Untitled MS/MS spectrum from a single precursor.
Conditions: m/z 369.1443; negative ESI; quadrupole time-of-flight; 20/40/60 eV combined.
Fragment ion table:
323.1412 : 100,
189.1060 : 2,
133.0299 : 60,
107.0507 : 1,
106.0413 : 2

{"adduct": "[M+HCOO]-", "formula": "C19H20N2O3", "smiles": "Cc1ccccc1C1C(=O)NCCN1C(=O)Cc1cccc(O)c1", "name": "4-[2-(3-hydroxyphenyl)acetyl]-3-(2-methylphenyl)piperazin-2-one"}
